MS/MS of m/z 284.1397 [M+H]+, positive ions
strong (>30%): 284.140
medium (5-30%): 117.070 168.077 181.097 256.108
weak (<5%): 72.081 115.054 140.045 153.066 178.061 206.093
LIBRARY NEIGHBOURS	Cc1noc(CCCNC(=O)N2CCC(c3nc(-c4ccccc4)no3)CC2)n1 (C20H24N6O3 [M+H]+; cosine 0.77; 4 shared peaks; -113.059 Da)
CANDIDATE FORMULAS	C16H17N3O2 (+1.2 ppm), C10H23Cl2N5 (-2.2 ppm), C8H21N5O4S (+3.5 ppm); 11 CHNOPSFCl formulas within 5 ppm
FORMULA	C16H17N3O2
PRECURSOR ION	C16H18N3O2+
SMILES	CCOC(=O)c1cnc(NC2(c3ccccc3)CC2)nc1
INSTRUMENT	Orbitrap ID-X
COLLISION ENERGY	NCE 20%
